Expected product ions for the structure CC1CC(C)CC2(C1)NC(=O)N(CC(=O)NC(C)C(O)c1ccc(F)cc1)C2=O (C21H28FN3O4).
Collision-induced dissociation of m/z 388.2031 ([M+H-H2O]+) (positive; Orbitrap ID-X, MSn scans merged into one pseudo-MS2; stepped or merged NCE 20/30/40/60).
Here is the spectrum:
- strong (30-100%): 109.045, 135.060, 152.087, 181.134
- medium (5-30%): 56.013, 56.049, 67.054, 89.038, 109.101, 115.054, 133.045, 138.128, 209.128, 227.139, 237.123, 388.202
